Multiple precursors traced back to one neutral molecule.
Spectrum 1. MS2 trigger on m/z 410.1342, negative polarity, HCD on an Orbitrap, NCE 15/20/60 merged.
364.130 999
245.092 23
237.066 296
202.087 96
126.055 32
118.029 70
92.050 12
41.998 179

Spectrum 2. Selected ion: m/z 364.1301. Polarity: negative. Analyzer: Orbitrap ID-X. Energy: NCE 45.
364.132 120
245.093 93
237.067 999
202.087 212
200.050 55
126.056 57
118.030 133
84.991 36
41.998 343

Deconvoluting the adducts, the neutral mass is 365.1360 from 410.1342 as [M+HCOO]-, 365.1374 from 364.1301 as [M-H]-.
What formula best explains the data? C20H19N3O4. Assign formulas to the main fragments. from the [M-H]- precursor, 237.067 C14H9N2O2-; 126.056 C6H8NO2-; 41.998 CNO-. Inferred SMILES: O=C(NC(CO)C1CC1)c1ccc2c(=O)n(-c3ccccc3)c(=O)[nH]c2c1.
